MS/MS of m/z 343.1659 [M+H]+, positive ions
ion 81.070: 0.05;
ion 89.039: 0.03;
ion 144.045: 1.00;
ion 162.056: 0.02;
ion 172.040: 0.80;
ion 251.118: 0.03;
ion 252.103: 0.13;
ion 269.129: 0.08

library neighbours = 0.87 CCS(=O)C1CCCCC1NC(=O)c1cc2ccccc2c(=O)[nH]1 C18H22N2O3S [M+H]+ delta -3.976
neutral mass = 342.1580
candidate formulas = C19H22N2O4 (+1.9 ppm), C22H21F3 (-2.7 ppm), C9H24Cl2N10 (+6.9 ppm), C10H21F3N8S (+7.1 ppm); 56 CHNOPSFCl formulas within 10 ppm
formula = C19H22N2O4
rdbe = 10
smiles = CCOC(=O)C1(NC(=O)c2cc3ccccc3c(=O)[nH]2)CCCCC1
instrument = Bruker timsTOF Pro 2
collision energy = 40 eV
ccs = 181.7
